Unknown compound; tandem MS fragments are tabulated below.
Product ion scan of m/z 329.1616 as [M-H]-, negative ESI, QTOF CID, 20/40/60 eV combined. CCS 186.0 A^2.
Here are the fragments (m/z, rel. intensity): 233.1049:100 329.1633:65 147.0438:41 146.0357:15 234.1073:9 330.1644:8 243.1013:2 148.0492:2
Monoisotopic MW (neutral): 330.1692. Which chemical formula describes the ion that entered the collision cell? C17H21N4O3-. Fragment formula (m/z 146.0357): C7H4N3O-. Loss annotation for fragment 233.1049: C6H8O. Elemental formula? C17H22N4O3. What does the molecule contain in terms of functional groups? tertiary amine; pyridine; morpholine. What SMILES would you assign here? CC(c1nc(-c2cc(CN3CCOCC3)c[nH]c2=O)no1)C1CC1. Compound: 3-[5-(1-cyclopropylethyl)-1,2,4-oxadiazol-3-yl]-5-[(morpholin-4-yl)methyl]-1,2-dihydropyridin-2-one.
